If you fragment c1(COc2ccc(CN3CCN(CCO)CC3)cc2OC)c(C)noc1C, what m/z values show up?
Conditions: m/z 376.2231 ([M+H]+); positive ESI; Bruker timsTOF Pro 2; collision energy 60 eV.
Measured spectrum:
137.0601[1000] [C8H9O2+] | 68.0497[383] [C4H6N+] | 122.0365[269] | 110.0603[184] [C6H8NO+] | 94.0415[116] | 131.1180[22] [C6H15N2O+]
CCS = 178.9
